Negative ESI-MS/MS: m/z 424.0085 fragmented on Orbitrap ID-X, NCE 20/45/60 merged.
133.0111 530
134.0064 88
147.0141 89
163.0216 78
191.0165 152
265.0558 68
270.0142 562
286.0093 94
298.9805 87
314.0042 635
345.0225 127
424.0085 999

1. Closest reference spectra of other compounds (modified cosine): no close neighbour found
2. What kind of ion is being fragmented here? [M-H]-
3. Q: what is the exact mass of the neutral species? 425.0158
4. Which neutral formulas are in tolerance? C18H16ClNO5S2 (-0.2 ppm), C17H14ClFN3O3PS (-1.9 ppm), C11H14ClF2NO12 (-3.5 ppm), C16H7ClF3N5O4 (+4.5 ppm); 136 CHNOPSFCl formulas within 5 ppm
5. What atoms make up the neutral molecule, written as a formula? C18H16ClNO5S2
6. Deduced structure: COC(=O)c1sc2ccccc2c1S(=O)(=O)Nc1cc(C)c(Cl)cc1OC
